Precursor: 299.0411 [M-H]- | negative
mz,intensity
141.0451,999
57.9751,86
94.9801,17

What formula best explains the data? C16H13ClN2S
DBE: 11
Best-matching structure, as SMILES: c1cc(Cn2cc(C(N)=S)c3ccccc32)ccc1Cl
Instrument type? Orbitrap ID-X
Collision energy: NCE 60%
